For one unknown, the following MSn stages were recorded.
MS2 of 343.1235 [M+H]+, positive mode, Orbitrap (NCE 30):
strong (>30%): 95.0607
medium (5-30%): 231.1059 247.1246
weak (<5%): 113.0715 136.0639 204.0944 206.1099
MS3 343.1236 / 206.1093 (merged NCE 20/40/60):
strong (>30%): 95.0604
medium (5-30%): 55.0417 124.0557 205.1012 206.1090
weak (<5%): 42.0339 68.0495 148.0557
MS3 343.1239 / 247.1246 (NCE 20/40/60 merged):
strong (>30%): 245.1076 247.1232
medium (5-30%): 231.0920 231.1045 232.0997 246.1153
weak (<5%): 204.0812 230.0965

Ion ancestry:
C14H20FN4O3S+, minus C3H7NO3S gives C11H13FN3+
FORMULA: C14H19FN4O3S
SMILES: CC(CO)NS(=O)(=O)c1cc(F)ccc1NCc1ccn(C)n1
